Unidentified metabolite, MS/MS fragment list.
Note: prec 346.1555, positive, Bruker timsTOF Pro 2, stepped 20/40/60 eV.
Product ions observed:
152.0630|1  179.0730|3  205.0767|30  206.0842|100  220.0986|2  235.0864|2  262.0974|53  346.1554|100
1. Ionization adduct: [M+H]+
2. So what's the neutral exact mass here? 345.1477
3. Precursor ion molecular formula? C21H20N3O2+
4. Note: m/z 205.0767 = C14H9N2+
5. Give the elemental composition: C21H19N3O2
6. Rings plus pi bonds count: 14
7. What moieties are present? amide; alcohol; benzene ring; pyridine
8. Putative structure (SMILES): O=C(c1cc(-c2ccncc2)nc2ccccc12)N1CC(O)(C2CC2)C1
